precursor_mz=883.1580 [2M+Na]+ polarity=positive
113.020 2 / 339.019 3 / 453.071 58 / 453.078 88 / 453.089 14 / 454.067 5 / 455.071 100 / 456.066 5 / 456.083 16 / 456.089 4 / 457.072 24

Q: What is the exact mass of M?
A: 430.0851
Q: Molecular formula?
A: C22H20Cl2N2O3
Q: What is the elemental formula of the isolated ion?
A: C44H40Cl4N4NaO6+
Q: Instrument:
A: Bruker timsTOF Pro 2
Q: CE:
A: 60 eV
Q: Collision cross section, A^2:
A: 280.8
